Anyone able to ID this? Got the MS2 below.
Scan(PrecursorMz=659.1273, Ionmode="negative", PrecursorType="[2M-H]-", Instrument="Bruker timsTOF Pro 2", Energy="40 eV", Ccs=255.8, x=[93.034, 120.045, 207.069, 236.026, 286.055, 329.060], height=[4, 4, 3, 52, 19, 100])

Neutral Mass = 330.0674
Fragments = 93.034 C6H5O-
Formula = C16H14N2O4S
Rdbe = 11
Smiles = n1oc(Cc2ccc(O)cc2)nc1-c1ccc(S(C)(=O)=O)cc1
